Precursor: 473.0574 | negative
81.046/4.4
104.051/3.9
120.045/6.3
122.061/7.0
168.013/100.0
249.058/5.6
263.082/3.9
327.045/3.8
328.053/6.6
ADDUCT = [M-H]-
CANDIDATE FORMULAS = C18H17F3N4O4S2 (+0.7 ppm), C17H19ClF4N2O5S (+1.6 ppm), C21H8F6N6O (-3.6 ppm), C12H19F5N4O6S2 (-4.1 ppm); 246 CHNOPSFCl formulas within 5 ppm
FORMULA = C18H17F3N4O4S2
PRECURSOR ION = C18H16F3N4O4S2-
FRAGMENTS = 168.013 C7H6NO2S-, 104.051 C7H6N-, 81.046 C4H5N2-
SMILES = Cc1ccc(NS(=O)(=O)c2ccn(C)n2)cc1S(=O)(=O)Nc1cccc(C(F)(F)F)c1
INSTRUMENT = Orbitrap ID-X
COLLISION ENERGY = NCE 45
